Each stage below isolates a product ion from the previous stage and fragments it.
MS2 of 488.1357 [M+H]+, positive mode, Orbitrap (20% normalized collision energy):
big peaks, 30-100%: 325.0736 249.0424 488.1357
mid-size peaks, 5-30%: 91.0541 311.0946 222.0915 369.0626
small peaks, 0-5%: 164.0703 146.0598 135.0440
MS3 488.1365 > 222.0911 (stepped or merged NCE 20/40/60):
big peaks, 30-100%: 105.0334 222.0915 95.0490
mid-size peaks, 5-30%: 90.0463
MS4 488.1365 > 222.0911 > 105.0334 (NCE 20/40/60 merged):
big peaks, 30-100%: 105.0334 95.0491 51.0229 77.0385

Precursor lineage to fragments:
C27H23ClN3O4+ -(C12H11ClN2O3)-> C15H12NO+ -(C8H7N)-> C7H5O+
Formula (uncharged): C27H22ClN3O4. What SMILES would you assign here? c1ccccc1CN(Cc1ccc(C(=O)O)cc1)C(=O)c1nn(C)c2c1COc1ccc(Cl)cc1-2. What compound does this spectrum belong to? Nidufexor.
